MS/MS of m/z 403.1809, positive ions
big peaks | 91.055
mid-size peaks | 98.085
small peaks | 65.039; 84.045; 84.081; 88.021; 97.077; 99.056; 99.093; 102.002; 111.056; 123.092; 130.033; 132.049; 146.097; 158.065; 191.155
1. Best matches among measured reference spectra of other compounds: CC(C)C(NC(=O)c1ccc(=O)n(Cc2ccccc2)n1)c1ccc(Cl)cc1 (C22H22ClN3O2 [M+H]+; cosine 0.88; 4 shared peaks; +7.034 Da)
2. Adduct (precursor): [M+H]+
3. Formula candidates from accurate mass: C20H26N4O3S (+2.6 ppm), C21H19FN8 (+4.9 ppm), C18H36Cl2O3S (-6.5 ppm); 121 CHNOPSFCl formulas within 10 ppm
4. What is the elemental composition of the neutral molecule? C20H26N4O3S
5. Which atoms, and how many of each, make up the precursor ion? C20H27N4O3S+
6. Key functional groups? amide; tertiary amine; thioether; benzene ring
7. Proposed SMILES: Cc1cc(NC(=O)CSCC(=O)N2CCCN(Cc3ccccc3)CC2)no1
8. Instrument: Bruker timsTOF Pro 2
9. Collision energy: 60 eV
10. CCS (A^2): 190.2
